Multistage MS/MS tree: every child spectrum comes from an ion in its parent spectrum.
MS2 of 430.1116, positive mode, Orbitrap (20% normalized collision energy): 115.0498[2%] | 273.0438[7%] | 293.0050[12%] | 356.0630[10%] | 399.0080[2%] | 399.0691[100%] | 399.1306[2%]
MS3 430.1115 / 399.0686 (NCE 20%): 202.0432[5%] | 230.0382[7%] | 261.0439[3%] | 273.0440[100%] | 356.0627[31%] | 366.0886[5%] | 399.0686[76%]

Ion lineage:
C18H20N7O2S2+, minus CH5N gives C17H15N6O2S2+
Question: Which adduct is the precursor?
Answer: [M+H]+
Question: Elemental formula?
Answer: C18H19N7O2S2
Question: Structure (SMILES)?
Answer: CNC(=O)NC(=O)CSc1nnc(CSc2ccc(C)nn2)n1-c1ccccc1
